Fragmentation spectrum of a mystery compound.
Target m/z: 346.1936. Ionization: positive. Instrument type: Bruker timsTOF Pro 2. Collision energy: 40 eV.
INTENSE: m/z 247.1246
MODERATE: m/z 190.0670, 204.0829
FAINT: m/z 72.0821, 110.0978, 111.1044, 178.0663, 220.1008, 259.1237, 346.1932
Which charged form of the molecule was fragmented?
[M+H]+
Monoisotopic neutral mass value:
345.1853
Can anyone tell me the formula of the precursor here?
C19H25FN3O2+
Major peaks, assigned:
247.1246 C14H16FN2O+; 204.0829 C12H11FNO+; 190.0670 C11H9FNO+; 111.1044 C7H13N+; 72.0821 C4H10N+
Which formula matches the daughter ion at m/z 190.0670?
C11H9FNO+
Which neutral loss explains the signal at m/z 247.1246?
C5H9NO
Neutral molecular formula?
C19H24FN3O2
Unsaturation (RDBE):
9
Functional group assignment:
lactam; tertiary amine; benzene ring; piperidine; aryl fluoride
Identify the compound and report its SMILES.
CC(C)N1CCC(N2CCC(c3noc4cc(F)ccc34)CC2)C1=O
Identity:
3-[4-(6-fluoro-1,2-benzoxazol-3-yl)piperidin-1-yl]-1-(propan-2-yl)pyrrolidin-2-one
